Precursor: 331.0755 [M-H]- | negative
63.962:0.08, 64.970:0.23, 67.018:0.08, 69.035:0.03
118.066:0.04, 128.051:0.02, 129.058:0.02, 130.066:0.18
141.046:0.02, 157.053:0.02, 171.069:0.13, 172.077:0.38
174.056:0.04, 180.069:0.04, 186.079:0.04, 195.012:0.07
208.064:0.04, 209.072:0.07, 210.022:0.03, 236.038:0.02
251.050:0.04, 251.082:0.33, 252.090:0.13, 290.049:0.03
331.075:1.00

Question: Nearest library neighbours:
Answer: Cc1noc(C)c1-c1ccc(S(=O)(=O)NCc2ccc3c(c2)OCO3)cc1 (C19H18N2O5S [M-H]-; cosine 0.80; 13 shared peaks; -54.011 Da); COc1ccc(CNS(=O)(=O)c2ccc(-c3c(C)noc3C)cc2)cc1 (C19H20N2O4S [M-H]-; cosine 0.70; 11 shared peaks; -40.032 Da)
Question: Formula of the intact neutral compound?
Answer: C16H16N2O4S
Question: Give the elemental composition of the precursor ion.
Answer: C16H15N2O4S-
Question: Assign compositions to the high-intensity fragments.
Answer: 172.077 C11H10NO-, 130.066 C9H8N-, 64.970 HO2S-
Question: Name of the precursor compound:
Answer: 4-(3,5-DIMETHYL-1,2-OXAZOL-4-YL)-N-[(FURAN-2-YL)METHYL]BENZENE-1-SULFONAMIDE
Question: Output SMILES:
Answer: Cc1noc(C)c1-c1ccc(S(=O)(=O)NCc2ccco2)cc1
Question: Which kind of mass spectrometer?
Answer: Orbitrap ID-X, MSn scans merged into one pseudo-MS2
Question: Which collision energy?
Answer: NCE 20/40/45/60 merged
